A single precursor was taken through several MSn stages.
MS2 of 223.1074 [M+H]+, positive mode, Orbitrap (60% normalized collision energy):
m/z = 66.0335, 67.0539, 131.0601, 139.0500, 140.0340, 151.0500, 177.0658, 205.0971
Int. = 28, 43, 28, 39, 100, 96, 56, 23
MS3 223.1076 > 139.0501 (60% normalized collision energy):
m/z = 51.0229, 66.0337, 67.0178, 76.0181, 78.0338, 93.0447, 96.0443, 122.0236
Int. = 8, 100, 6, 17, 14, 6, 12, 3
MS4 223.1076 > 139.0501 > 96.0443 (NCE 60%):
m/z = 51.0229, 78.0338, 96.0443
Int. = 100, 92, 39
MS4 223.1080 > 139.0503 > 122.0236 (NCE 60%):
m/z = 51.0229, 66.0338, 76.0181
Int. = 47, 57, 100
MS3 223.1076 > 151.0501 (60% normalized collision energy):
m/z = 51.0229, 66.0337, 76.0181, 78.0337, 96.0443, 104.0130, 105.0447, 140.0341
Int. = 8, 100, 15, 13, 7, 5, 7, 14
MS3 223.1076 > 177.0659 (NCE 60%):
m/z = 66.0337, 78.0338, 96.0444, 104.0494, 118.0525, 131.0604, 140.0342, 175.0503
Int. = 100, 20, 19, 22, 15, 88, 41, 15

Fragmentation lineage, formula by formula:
C11H15N2O3+ -(C5H8O)-> C6H7N2O2+ -(CHNO)-> C5H6NO+
C11H15N2O3+ -(C5H8O)-> C6H7N2O2+ -(H3N)-> C6H4NO2+
C11H15N2O3+ -(C4H8O)-> C7H7N2O2+
C11H15N2O3+ -(C2H6O)-> C9H9N2O2+
Question: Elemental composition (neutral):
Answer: C11H14N2O3
Question: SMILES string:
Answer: C1CC(CO)N(c2cc(C(=O)O)ccn2)C1
Question: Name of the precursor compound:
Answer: 2-[2-(hydroxymethyl)pyrrolidin-1-yl]pyridine-4-carboxylic acid
